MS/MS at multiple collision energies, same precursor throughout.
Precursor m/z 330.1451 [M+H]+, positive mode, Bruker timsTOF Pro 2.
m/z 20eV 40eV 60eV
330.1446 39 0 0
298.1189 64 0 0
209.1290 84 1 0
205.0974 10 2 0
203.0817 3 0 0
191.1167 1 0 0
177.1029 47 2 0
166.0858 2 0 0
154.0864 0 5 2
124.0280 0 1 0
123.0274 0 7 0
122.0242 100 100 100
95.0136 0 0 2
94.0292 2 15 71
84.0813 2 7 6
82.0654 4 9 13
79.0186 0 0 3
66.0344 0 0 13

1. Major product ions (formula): 298.1189 C16H16N3O3+, 209.1290 C11H17N2O2+, 205.0974 C11H13N2O2+, 177.1029 C10H13N2O+, 122.0242 C6H4NO2+, 94.0292 C5H4NO+, 82.0654 C5H8N+, 66.0344 C4H4N+
2. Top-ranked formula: C17H19N3O4
3. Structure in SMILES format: COC(=O)c1cccn1C1CCN(C(=O)c2ccc(O)nc2)CC1
